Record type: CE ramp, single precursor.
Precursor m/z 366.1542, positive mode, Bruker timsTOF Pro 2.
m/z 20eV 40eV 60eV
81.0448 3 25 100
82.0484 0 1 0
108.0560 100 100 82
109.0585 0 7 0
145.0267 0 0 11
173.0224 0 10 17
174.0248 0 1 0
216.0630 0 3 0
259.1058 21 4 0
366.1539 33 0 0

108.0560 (C5H6N3+) rules the low-energy spectrum, and 81.0448 (C4H5N2+) rules the high-energy one.
{"adduct": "[M+H]+", "fragments": "259.1058 C12H14F3N2O+; 173.0224 C8H4F3O+; 145.0267 C7H4F3+; 108.0560 C5H6N3+; 81.0448 C4H5N2+", "formula": "C17H18F3N5O", "smiles": "Nc1cnc(CN2CCN(C(=O)c3cccc(C(F)(F)F)c3)CC2)cn1"}
